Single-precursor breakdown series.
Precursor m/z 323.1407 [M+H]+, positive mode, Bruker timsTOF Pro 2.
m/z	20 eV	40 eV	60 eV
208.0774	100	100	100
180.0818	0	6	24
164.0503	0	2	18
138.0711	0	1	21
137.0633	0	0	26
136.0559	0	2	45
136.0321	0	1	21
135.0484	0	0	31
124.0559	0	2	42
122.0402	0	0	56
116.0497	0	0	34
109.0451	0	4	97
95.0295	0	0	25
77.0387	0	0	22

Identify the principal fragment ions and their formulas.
208.0774 C11H11FNO2+, 180.0818 C10H11FNO+, 164.0503 C9H7FNO+, 138.0711 C8H9FN+, 137.0633 C8H8FN+, 136.0559 C8H7FN+, 136.0321 C8H5FO+, 135.0484 C8H6FN+
MolecularFormula:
C16H19FN2O4
Report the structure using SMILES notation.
O=C(O)C1CCCN1C(=O)c1ccc(N2CCOCC2)c(F)c1
